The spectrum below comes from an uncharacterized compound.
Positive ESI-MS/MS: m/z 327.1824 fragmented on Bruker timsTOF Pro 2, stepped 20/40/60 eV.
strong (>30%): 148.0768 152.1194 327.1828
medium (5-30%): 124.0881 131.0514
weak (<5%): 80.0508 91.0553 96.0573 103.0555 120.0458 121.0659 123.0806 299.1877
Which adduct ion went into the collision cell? [M+H]+. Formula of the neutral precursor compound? C18H22N4O2. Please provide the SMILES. CCn1nc(NC(=O)C2NCCOc3ccccc32)cc1C1CC1.
